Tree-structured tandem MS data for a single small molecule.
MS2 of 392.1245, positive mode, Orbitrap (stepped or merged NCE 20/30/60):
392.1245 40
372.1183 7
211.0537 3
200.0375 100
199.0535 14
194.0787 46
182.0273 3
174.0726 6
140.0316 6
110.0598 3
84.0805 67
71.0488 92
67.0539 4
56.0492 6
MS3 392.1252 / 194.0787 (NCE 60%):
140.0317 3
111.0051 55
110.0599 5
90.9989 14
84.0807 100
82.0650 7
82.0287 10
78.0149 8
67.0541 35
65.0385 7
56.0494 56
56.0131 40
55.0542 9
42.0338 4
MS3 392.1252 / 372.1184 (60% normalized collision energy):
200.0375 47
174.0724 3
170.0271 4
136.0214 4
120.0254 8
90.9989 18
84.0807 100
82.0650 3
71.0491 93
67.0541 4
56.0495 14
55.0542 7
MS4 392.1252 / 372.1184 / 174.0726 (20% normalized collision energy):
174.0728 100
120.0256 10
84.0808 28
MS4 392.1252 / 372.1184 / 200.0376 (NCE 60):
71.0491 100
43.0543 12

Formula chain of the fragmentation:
C16H21F3N3O3S+, minus C8H10N2O2S gives C8H11F3NO+
C16H21F3N3O3S+, minus FH gives C16H20F2N3O3S+, minus C8H10N2O2S gives C8H10F2NO+
So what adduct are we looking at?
[M+H]+
Molecular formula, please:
C16H20F3N3O3S
Please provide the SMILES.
O=C(NC1CCN(C(=O)CC(F)(F)F)CC1)c1csc(C2CCCO2)n1
